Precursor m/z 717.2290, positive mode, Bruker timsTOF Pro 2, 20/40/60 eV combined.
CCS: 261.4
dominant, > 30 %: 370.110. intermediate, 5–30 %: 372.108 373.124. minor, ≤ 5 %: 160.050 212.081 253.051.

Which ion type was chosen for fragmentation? [2M+Na]+. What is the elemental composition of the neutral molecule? C18H21NO4S. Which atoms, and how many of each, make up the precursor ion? C36H42N2NaO8S2+. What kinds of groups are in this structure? aniline nitrogen, sulfonamide, benzene ring. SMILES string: CCOc1ccc(OCC)c(S(=O)(=O)N2CCc3ccccc32)c1.
